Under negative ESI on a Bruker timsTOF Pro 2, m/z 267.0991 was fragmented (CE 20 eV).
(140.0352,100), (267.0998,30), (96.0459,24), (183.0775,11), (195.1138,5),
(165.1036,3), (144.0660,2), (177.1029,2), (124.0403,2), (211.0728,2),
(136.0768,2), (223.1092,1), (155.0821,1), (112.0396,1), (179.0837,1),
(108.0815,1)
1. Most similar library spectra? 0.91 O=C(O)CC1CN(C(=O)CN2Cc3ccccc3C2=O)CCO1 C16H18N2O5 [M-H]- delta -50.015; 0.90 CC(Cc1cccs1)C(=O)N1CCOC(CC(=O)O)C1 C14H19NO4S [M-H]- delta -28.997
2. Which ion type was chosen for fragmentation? [M-H]-
3. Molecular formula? C12H16N2O5
4. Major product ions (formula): 183.0775 C8H11N2O3-, 140.0352 C6H6NO3-, 96.0459 C5H6NO-
5. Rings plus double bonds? 6
6. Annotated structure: C1CN(C(=O)c2ncoc2CC)CC(CC(=O)O)O1
